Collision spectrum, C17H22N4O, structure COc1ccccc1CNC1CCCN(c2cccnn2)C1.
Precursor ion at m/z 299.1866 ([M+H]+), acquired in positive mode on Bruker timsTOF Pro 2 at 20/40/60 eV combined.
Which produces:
small: [120.056 [C6H6N3+], 77.039 [C6H5+], 65.039 [C5H5+]]
medium: [162.103 [C9H12N3+], 134.072 [C7H8N3+], 108.056 [C5H6N3+], 93.070 [C7H9+]]
large: [299.188 [C17H23N4O+], 121.065 [C8H9O+], 91.055 [C7H7+]]
